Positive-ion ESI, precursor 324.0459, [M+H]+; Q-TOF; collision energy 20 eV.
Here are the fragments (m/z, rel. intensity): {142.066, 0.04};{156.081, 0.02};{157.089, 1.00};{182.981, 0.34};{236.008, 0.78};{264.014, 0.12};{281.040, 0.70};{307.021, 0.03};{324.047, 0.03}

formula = C12H14BrN5O
smiles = Cc1cccc(Cn2cc(CNC(N)=O)nn2)c1Br
name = ({1-[(2-bromo-3-methylphenyl)methyl]-1H-1,2,3-triazol-4-yl}methyl)urea
